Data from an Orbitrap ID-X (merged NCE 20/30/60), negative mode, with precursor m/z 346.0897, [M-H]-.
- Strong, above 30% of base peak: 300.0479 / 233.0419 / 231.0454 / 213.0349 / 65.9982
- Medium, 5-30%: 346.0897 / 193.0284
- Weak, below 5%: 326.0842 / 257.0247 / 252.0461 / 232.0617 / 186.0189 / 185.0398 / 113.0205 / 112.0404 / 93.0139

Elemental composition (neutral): C18H15F2NO4. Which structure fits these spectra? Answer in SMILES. c1c(F)ccc(C2C(C(=O)OCC)=C(N)Oc3cc(O)ccc32)c1F.
